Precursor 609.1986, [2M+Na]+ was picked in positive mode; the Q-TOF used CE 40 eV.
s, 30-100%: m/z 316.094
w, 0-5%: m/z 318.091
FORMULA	C13H16ClN5O
